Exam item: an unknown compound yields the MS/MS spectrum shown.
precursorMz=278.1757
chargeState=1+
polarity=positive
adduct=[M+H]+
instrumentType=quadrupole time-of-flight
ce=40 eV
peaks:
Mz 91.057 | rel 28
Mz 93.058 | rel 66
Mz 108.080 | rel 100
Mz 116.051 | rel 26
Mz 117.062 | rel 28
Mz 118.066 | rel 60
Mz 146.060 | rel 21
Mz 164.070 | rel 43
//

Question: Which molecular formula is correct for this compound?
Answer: C16H23NO3
Question: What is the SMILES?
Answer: N(C(=O)CO)c1cccc(COC2CCCC(C)C2)c1
